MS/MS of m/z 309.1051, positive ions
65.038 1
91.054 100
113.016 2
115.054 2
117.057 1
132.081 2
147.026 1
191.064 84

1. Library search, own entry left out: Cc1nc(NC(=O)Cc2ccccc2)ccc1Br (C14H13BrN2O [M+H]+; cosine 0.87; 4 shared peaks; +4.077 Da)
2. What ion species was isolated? [M+H]+
3. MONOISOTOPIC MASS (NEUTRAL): 308.0983
4. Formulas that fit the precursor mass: C10H12N8O4 (-1.1 ppm), C10H17F5N2OS (-1.1 ppm), C18H16N2OS (-1.7 ppm), C9H16N4O8 (+3.3 ppm), C11H13FN8S (+3.3 ppm); 26 CHNOPSFCl formulas within 5 ppm
5. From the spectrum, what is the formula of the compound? C18H16N2OS
6. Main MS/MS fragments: 191.064 C10H11N2S+, 91.054 C7H7+
7. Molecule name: N-(5-benzyl-1,3-thiazol-2-yl)-2-phenylacetamide
8. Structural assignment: O=C(Cc1ccccc1)Nc1ncc(Cc2ccccc2)s1
9. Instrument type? Orbitrap ID-X
10. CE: 60% (normalized)
